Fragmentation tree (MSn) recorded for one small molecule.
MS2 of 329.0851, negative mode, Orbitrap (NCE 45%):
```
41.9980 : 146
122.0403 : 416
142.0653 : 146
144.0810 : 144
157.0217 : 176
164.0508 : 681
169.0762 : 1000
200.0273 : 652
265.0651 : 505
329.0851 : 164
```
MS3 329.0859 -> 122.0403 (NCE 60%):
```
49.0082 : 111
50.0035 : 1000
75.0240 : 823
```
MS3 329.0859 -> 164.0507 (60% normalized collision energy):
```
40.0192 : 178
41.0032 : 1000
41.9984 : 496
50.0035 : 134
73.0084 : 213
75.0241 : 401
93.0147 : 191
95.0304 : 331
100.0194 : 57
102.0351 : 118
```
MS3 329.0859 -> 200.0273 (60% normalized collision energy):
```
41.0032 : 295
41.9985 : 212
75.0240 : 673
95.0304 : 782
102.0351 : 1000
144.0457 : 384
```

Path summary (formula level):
C18H15ClFN2O- -(C11H10ClNO)-> C7H5FN-
adduct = [M-H]-
formula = C18H16ClFN2O
smiles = O=C(CCc1ccc2[nH]ccc2c1)NCc1ccc(F)c(Cl)c1
name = N-[(3-CHLORO-4-FLUOROPHENYL)METHYL]-3-(1H-INDOL-5-YL)PROPANAMIDE
